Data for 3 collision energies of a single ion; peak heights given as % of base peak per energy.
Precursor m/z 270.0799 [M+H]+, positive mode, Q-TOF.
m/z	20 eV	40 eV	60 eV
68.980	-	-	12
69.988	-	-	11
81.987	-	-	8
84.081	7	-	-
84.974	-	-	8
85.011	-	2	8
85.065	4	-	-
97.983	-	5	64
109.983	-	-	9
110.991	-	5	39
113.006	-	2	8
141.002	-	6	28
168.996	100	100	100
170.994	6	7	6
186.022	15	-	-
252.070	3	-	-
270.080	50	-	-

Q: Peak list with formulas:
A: 186.022 C7H8NO3S+, 168.996 C7H5O3S+, 141.002 C6H5O2S+, 110.991 C5H3OS+, 97.983 C4H2OS+
Q: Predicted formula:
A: C12H15NO4S
Q: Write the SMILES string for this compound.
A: COC(=O)c1ccc(C(=O)NC2CCOC2C)s1
